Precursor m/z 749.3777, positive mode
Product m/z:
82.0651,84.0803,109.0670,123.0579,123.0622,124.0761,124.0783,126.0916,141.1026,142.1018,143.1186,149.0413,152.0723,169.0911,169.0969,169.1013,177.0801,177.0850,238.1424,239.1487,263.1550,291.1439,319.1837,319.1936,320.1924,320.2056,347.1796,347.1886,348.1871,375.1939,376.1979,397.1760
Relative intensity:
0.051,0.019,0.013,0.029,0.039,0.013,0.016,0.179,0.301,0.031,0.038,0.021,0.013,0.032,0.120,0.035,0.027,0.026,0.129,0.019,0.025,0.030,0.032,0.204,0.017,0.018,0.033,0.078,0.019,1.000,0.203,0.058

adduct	[2M+H]+
formula	C18H23FN6O2
rdbe	10
groups	amide, benzene ring, piperidine, aryl fluoride
smiles	Cc1nnnn1C(Cc1ccc(F)cc1)C(=O)N1CCC(CC(N)=O)CC1
instrument	Bruker timsTOF Pro 2
collision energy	stepped 20/40/60 eV
ccs	267.9
